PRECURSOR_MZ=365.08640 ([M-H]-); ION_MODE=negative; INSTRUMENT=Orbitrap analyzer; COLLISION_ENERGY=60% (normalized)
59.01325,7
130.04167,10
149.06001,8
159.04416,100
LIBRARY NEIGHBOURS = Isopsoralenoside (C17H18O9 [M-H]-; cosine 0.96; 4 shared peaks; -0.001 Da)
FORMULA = C17H18O9
DIAGNOSTIC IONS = 59.01325 = acetate or sugar cross-ring ion
SMILES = O=C(O)C=Cc1cc2ccoc2cc1OC1OC(CO)C(O)C(O)C1O
NAME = Psoralenoside
REPORTED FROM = Cullen corylifolium, Cullen plicatum
